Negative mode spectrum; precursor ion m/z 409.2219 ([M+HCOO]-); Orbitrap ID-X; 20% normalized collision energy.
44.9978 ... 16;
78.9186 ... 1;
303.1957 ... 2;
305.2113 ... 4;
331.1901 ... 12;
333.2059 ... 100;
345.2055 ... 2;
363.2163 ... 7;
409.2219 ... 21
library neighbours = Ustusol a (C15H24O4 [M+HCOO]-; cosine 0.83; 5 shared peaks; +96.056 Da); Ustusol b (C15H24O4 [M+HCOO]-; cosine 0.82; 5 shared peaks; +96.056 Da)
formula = C21H32O5
groups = ketone, alcohol, steroid-type tetracycle
smiles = CC12CCC(O)CC1CCC1C2C(=O)CC2(C)C1CCC2(O)C(=O)CO
name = Tetrahydrocortisone
